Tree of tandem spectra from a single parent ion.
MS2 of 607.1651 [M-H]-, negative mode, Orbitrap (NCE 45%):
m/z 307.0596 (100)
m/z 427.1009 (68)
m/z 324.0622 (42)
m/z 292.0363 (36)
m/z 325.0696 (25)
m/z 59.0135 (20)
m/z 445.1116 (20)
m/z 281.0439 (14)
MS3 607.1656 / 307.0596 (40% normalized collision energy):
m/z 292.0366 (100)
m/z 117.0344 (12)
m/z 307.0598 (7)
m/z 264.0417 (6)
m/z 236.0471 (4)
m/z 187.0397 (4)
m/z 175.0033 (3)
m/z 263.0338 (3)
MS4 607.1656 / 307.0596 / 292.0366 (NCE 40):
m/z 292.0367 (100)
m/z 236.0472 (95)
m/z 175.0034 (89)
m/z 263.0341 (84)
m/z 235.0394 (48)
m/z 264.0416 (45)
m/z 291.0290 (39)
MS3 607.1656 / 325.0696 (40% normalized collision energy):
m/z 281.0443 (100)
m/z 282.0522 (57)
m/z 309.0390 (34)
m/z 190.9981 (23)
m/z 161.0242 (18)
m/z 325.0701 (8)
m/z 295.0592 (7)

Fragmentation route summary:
C28H31O15-, minus C10H20O10 gives C18H11O5-, minus CH3 gives C17H8O5-
C28H31O15-, minus C10H18O9 gives C18H13O6-
Formula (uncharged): C28H32O15. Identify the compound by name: Spinosin. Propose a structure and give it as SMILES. COc1cc2oc(-c3ccc(O)cc3)cc(=O)c2c(O)c1C1OC(CO)C(O)C(O)C1OC1OC(CO)C(O)C(O)C1O. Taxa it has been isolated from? Ziziphus jujuba, Ziziphus spina-christi.
